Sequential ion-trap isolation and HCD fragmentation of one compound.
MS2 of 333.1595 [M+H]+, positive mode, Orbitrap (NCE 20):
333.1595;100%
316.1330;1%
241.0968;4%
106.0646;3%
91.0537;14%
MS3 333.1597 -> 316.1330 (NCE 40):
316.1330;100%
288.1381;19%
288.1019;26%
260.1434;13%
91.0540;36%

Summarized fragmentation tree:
C21H21N2O2+ -(H3N)-> C21H18NO2+
What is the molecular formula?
C21H20N2O2
In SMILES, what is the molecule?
n12c(=O)c(C(C)=NCc3ccccc3)c(O)c3cccc(c31)CCC2
